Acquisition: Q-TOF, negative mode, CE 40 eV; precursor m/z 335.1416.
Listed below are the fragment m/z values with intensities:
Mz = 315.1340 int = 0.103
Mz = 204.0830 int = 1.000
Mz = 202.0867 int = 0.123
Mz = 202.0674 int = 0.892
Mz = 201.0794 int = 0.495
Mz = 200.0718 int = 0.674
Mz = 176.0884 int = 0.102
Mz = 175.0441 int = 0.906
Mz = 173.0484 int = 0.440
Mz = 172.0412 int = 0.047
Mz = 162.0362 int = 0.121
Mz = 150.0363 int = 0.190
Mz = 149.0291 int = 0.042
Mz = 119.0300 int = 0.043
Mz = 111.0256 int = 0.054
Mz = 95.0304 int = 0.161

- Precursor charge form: [M-H]-
- Provide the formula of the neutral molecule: C17H21FN2O4
- Contained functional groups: amide; phenol; benzene ring; piperidine; morpholine; aryl fluoride
- 2D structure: O=C(C1CCCCN1C(=O)c1c(O)cccc1F)N1CCOCC1
